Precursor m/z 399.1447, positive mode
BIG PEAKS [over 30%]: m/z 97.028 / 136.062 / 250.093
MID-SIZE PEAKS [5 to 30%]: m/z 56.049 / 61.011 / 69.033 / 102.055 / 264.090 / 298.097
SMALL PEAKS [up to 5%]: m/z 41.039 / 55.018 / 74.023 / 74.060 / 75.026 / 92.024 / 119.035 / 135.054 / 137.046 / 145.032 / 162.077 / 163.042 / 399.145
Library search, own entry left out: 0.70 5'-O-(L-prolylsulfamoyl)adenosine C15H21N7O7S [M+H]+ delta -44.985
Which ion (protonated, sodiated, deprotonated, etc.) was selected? [M]+
Predicted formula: C15H23N6O5S+
Assign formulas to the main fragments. 298.097 C11H16N5O3S+, 264.090 C10H18NO5S+, 250.093 C10H12N5O3+, 136.062 C5H6N5+, 102.055 C4H8NO2+, 97.028 C5H5O2+, 69.033 C4H5O+, 56.049 C3H6N+
What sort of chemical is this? 5-deoxyribonucleosides / 5-deoxy-5-thionucleosides
Biosynthetic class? Carbohydrates > Nucleosides > Purine nucleos(t)ides
Structural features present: carboxylic acid; alcohol; primary amine; imidazole; pyrimidine
Output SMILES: C[S+](CCC(N)C(=O)O)CC1OC(n2cnc3c(N)ncnc32)C(O)C1O
What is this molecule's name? S-adenosyl-L-methionine
Known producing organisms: Homo sapiens, Arabidopsis thaliana
Instrument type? Orbitrap ID-X, MSn scans merged into one pseudo-MS2
Which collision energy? stepped or merged NCE 15/20/40/60
